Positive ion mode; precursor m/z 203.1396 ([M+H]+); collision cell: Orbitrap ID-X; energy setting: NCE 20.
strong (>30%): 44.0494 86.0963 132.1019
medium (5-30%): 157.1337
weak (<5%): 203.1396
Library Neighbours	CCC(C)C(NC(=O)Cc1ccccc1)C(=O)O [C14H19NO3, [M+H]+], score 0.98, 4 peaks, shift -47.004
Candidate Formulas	C9H18N2O3 (+2.9 ppm)
Formula	C9H18N2O3
Precursor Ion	C9H19N2O3+
Class	Amino acids, peptides, and analogues
Np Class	Amino acids and Peptides > Small peptides > Dipeptides
Smiles	CC(C)CC(NC(=O)C(C)N)C(=O)O
Name	l-alanyl-l-leucine
Reported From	Streptomyces chrestomyceticus, Panax ginseng
